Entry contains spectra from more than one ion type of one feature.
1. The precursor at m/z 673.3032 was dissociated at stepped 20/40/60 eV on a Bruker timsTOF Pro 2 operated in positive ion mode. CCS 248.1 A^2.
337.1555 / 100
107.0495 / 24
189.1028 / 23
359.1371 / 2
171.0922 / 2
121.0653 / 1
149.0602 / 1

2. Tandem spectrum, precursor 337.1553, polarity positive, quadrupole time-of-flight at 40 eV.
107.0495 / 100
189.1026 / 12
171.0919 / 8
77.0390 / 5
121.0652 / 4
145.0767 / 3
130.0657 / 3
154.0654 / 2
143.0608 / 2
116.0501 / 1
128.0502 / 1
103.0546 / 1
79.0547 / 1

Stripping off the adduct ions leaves 336.1480 from 673.3032 as [2M+H]+; 336.1480 from 337.1553 as [M+H]+.
Formula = C20H20N2O3
Fragments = from the [2M+H]+ precursor, 337.1555 C20H21N2O3+; 189.1028 C11H13N2O+; 107.0495 C7H7O+
Smiles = N#Cc1cccc(C2CN(C(=O)CCc3ccc(O)cc3)CCO2)c1
